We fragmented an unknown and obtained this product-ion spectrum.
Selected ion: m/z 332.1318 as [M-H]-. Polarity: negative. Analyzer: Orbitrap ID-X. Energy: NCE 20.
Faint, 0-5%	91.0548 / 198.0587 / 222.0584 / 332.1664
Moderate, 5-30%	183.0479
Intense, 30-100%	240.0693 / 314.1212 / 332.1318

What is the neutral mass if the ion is [M-H]-? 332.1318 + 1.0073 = 333.1391 Da.
24 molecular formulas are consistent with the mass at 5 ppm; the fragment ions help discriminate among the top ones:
C8H21F2N7O3S -1.2 ppm, 89%
C10H19N7O6 -1.8 ppm, 100%
C18H23NO3S -2.4 ppm, 100%
C9H25FN5O3PS -2.7 ppm, 89%
C16H17F2N5O -3.1 ppm, 99%
No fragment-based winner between C18H23NO3S and C10H19N7O6; C18H23NO3S is assigned (-2.4 ppm, RDBE 8).
Working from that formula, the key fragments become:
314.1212 C18H20NO2S-, loss of water (H2O)
240.0693 C11H14NO3S-, loss of toluene (C7H8)
198.0587 C9H12NO2S-, loss of C9H10O
183.0479 C9H11O2S-, loss of C9H11NO
Putative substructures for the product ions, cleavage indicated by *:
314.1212 *C(CNS(=O)(=O)c1cc(C)c(C)cc1C)Cc1ccccc1
240.0693 *C(O)CNS(=O)(=O)c1cc(C)c(C)cc1C
198.0587 *NS(=O)(=O)c1cc(C)c(C)cc1C
183.0479 *S(=O)(=O)c1cc(C)c(C)cc1C
Spectrum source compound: Cc1cc(C)c(S(=O)(=O)NCC(O)Cc2ccccc2)cc1C, C18H23NO3S.
Note: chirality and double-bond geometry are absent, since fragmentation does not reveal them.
